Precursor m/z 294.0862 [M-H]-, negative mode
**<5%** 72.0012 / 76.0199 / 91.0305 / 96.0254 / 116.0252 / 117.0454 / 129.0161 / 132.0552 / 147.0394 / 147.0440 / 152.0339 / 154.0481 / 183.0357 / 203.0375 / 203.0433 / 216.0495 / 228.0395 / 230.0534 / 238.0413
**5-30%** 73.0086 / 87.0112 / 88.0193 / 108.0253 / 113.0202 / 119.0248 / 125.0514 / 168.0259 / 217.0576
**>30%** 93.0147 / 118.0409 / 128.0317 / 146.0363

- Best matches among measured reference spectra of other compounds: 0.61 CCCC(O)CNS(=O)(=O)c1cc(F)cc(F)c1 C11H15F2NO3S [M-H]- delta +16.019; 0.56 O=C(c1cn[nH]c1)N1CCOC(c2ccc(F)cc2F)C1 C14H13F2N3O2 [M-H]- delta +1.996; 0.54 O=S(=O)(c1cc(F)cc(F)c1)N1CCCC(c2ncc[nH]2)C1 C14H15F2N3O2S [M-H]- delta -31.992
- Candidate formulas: C14H12F3N3O (+0.8 ppm), C11H19ClFN3OS (+4.5 ppm), C11H14ClN7O (-4.6 ppm), C16H13N3O3 (-7.5 ppm), C7H17F3N3O4P (+8.8 ppm); 36 CHNOPSFCl formulas within 10 ppm
- Formula: C14H12F3N3O
- Which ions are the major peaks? 146.0363 C7H4N3O-; 128.0317 C6H4F2N-; 93.0147 C6H2F-; 88.0193 C6H2N-; 73.0086 C6H-
- Assigned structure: CN(CC(=O)Nc1cc(F)cc(F)c1)c1ncccc1F
- MS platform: Bruker timsTOF Pro 2
- Collision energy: 60 eV
- Collision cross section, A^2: 177.0
